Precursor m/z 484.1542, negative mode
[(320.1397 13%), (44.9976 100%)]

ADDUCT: [M+HCOO]-
NEUTRAL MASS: 439.1566
CANDIDATE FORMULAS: C23H25N3O4S (-1.3 ppm), C18H25F4N3O3S (+1.6 ppm), C17H30ClF4NO3S (-2.5 ppm); 100 CHNOPSFCl formulas within 5 ppm
FORMULA: C23H25N3O4S
FRAGMENTS: 320.1397 C19H18N3O2-
RDBE: 13
SMILES: COc1ccc(CCNC(=O)c2cc(-c3ccccc3)n(C3CCS(=O)(=O)C3)n2)cc1
INSTRUMENT: Orbitrap ID-X
COLLISION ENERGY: NCE 20%
